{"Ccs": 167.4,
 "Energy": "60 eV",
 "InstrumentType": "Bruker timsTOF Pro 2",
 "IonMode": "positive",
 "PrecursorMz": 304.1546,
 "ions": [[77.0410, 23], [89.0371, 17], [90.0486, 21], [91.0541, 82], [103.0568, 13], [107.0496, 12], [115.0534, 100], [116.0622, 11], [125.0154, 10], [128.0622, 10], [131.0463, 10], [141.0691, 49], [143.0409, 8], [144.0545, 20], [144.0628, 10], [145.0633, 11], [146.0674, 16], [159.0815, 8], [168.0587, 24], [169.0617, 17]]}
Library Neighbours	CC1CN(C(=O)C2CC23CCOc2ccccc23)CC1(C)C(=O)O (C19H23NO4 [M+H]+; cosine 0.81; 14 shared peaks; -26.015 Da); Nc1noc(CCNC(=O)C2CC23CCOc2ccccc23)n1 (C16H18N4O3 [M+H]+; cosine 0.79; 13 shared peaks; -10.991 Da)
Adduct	[M+H]+
Formula	C17H21NO4
Precursor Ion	C17H22NO4+
Fragments	141.0691 C11H9+, 115.0534 C9H7+, 91.0541 C7H7+
Smiles	C1CC2(CC2C(=O)N(CC(=O)O)C(C)C)c2ccccc2O1
Name	2-(1-{2,3-dihydrospiro[1-benzopyran-4,1'-cyclopropan]-3'-yl}-N-(propan-2-yl)formamido)acetic acid
